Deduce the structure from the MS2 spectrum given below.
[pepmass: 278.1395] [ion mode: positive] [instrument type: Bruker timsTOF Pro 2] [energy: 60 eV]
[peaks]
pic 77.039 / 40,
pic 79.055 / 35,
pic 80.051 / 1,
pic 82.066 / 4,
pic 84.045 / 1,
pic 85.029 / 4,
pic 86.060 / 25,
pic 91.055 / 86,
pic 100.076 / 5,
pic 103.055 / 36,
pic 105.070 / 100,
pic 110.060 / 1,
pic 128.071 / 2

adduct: [M+H]+
neutral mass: 277.1314
precursor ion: C15H20NO4+
diagnostic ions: 100.076 = methylene-morpholinium, 91.055 = benzyl/tropylium, 77.039 = phenyl
formula: C15H19NO4
rdbe: 7
groups: carboxylic acid; amide; benzene ring; morpholine
smiles: c1cccc(CCC(=O)N2CCOC(CC(=O)O)C2)c1
